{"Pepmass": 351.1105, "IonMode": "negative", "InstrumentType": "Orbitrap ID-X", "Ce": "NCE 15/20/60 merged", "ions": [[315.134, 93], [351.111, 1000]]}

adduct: [M+Cl]-
formula: C17H20N2O4
groups: amide, benzene ring, furan
smiles: CCCOc1cccc(C(=O)NCCNC(=O)c2ccco2)c1
